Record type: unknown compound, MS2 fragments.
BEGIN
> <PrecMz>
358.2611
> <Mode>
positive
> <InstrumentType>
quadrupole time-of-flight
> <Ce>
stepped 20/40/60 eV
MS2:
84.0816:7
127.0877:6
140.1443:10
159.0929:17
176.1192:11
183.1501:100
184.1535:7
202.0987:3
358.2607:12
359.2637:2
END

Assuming [M+H]+, subtracting the adduct gives 358.2611 - 1.0073 = 357.2538 Da for the neutral.
Mass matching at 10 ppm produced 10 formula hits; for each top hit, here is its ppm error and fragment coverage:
C17H32FN5O2 -0.5 ppm, 75%
C18H36N3O2P -1.9 ppm, 75%
C19H36ClN3O -2.4 ppm, 75%
C20H31N5O +2.7 ppm, 94%
Chosen: C20H31N5O. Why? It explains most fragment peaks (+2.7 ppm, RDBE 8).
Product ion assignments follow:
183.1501 C10H19N2O+, loss of C10H13N3
176.1192 C10H14N3+, loss of C10H18N2O
159.0929 C10H11N2+, loss of C10H21N3O
140.1443 C9H18N+, loss of C11H14N4O
127.0877 C6H11N2O+, loss of C14H21N3
84.0816 C5H10N+, loss of C15H22N4O; tetrahydropyridinium (piperidine type)
Pieces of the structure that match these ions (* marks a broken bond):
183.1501 *C(=O)NC1CCN(CC(C)C)CC1
176.1192 *NCCc1nn(C)c2ccccc12
159.0929 *CCc1nn(C)c2ccccc12
140.1443 *C1CCN(CC(C)C)CC1
Solution: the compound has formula C20H31N5O and SMILES CC(C)CN1CCC(NC(=O)NCCc2nn(C)c3ccccc23)CC1.
